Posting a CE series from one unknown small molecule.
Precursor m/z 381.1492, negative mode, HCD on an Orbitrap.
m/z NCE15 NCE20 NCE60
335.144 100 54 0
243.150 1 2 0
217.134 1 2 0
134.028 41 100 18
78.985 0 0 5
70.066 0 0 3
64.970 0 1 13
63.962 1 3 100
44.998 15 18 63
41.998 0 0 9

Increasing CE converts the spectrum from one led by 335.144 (C17H23N2O3S-) to one led by 63.962 (O2S-).
{"adduct": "[M+HCOO]-", "formula": "C17H24N2O3S", "smiles": "O=C(NC(c1ccccc1)C1CCCC1)N1CCS(=O)(=O)CC1"}
